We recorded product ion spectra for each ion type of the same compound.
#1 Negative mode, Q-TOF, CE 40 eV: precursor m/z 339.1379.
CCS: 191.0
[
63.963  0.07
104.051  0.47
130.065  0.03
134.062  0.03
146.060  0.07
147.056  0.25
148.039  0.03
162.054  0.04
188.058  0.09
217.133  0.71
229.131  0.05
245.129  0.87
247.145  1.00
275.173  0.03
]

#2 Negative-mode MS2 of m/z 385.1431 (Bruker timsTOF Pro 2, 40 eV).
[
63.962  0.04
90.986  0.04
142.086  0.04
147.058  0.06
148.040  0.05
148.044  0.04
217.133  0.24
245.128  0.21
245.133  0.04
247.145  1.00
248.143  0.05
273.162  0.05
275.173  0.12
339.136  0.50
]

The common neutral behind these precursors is 340.1452 from 339.1379 as [M-H]-, 340.1449 from 385.1431 as [M+HCOO]-.
FORMULA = C16H24N2O4S
FRAGMENTS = from the [M+HCOO]- precursor, 339.136 C16H23N2O4S-, 275.173 C16H23N2O2-, 247.145 C14H19N2O2-, 245.128 C14H17N2O2-, 217.133 C13H17N2O-
SMILES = CC(C)CC(CO)NC(=O)c1ccc(N2CCCS2(=O)=O)cc1
